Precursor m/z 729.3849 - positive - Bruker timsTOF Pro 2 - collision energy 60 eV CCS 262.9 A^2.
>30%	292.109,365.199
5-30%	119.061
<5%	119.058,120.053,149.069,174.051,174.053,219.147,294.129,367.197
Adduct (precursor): [2M+H]+. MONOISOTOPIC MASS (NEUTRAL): 364.1899. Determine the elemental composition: C21H24N4O2. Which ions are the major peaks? 365.199 C21H25N4O2+; 292.109 C17H14N3O2+; 119.061 C7H7N2+. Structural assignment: CCN(CC)C(=O)c1cccc(NC(=O)C(C)n2cnc3ccccc32)c1.
